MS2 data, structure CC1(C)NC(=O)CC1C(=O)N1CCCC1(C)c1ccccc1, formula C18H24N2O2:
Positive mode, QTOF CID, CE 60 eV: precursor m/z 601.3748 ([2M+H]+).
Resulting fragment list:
small peaks (<5%)	226.122 117.071 [C9H9+] 100.040 [C4H6NO2+] 173.109 [C11H13N2+]
mid-size peaks (5-30%)	99.093 [C5H11N2+]
big peaks (>30%)	244.134 [C15H18NO2+] 145.102 [C11H13+]
